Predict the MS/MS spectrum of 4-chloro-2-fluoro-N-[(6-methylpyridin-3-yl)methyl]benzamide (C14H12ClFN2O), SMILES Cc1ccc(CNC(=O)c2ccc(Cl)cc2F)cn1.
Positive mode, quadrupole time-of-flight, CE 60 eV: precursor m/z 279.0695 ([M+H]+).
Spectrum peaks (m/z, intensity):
m/z          intensity
74.016       0.07
77.039       0.31
78.035       0.04
79.055       0.11
92.050       0.12
93.014       0.04
93.057       0.05
94.022       0.03
94.066       0.16
106.066      0.41
107.073      0.28
108.985      0.32
121.077      0.09
128.991      1.00
156.986      0.71
156.997      0.13
